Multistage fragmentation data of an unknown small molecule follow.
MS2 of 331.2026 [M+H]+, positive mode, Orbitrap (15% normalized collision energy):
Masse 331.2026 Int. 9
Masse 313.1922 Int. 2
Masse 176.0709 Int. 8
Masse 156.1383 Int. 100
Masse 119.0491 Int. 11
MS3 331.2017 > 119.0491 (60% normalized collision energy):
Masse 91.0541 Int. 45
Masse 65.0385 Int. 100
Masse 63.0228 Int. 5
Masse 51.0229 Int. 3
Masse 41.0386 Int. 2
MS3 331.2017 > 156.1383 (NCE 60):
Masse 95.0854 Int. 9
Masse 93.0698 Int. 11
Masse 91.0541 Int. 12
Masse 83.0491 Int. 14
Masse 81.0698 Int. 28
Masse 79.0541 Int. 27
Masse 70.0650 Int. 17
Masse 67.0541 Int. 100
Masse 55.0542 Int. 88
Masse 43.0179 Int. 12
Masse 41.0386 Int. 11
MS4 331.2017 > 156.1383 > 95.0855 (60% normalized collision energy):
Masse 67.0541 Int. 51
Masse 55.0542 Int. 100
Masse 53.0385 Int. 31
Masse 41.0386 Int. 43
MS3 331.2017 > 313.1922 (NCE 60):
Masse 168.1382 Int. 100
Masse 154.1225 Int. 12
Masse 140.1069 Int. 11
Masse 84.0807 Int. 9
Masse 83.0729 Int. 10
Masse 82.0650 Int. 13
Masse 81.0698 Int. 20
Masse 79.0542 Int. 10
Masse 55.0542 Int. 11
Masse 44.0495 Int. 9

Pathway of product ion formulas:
C19H27N2O3+ -(C11H20N2O2)-> C8H7O+
C19H27N2O3+ -(C10H9NO2)-> C9H18NO+ -(C2H7NO)-> C7H11+
C19H27N2O3+ -(H2O)-> C19H25N2O2+
Formula: C19H26N2O3
Smiles: N1(C(=O)CNC(=O)c2ccccc2C)CCC(C2CCOCC2)C1
